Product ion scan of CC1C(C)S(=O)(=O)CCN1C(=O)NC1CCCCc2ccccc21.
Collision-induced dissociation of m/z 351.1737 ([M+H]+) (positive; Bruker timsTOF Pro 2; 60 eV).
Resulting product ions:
91.055|67 "C7H7+", 105.071|56 "C8H9+", 115.055|37 "C9H7+", 116.062|18 "C9H8+", 117.070|100 "C9H9+", 130.078|47 "C10H10+", 143.086|18 "C11H11+", 145.102|87 "C11H13+"
